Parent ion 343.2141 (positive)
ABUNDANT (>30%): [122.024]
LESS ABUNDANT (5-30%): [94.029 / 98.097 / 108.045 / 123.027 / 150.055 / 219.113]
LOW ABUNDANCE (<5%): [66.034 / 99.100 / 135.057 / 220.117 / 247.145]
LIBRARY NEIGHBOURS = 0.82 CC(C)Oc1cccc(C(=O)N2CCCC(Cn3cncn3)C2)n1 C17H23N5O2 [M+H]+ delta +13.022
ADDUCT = [M+H]+
CANDIDATE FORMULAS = C19H26N4O2 (+3.6 ppm), C16H27F5N2 (-7.6 ppm), C12H23FN10O (+8.2 ppm); 31 CHNOPSFCl formulas within 10 ppm
FORMULA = C19H26N4O2
RDBE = 9
SMILES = c1cc(OCC)ncc1C(=O)N1CCCCC1Cn1nc(C)cc1C
INSTRUMENT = Bruker timsTOF Pro 2
COLLISION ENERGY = 60 eV
CCS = 188.4
